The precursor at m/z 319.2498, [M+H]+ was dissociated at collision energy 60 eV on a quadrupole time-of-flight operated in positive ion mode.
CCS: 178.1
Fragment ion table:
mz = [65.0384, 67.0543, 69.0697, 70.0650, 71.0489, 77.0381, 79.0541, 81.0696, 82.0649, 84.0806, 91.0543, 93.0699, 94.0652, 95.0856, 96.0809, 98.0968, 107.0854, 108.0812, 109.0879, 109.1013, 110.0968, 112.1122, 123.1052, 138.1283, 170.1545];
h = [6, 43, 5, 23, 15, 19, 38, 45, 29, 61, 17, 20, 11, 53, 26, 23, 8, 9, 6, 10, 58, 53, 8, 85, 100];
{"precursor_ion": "C18H31N4O+", "fragments": "170.1545 C10H20NO+; 138.1283 C9H16N+; 112.1122 C7H14N+; 110.0968 C7H12N+; 84.0806 C5H10N+", "formula": "C18H30N4O", "groups": "methoxy; tertiary amine", "smiles": "C(COC)C1CCCCN(Cc2nnc(C3CC3)n2C2CC2)C1"}
